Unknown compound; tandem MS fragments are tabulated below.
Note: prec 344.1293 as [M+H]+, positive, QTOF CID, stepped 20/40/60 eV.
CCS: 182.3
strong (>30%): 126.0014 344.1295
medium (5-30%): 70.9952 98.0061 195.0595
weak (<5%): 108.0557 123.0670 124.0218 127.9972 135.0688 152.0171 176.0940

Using [M+H]+, the arithmetic 344.1293 - 1.0073 gives 343.1220 Da for M.
formula_candidates=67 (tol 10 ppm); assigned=C15H17N7OS; error=+1.4 ppm; rdbe=11
Main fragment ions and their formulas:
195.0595 C9H11N2OS+, loss of C6H7N5
176.0940 C8H10N5+, loss of C7H8N2OS
152.0171 C7H6NOS+, loss of C8H12N6
126.0014 C5H4NOS+, loss of C10H14N6
98.0061 C4H4NS+, loss of C11H14N6O
Substructures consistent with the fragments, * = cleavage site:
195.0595 *CCN(CC*)C(=O)c1scnc1C
126.0014 *C(=O)c1scnc1C
98.0061 *c1scnc1C
Confirmed: Cc1nc2cncc(N3CCN(C(=O)c4scnc4C)CC3)n2n1 (C15H17N7OS).
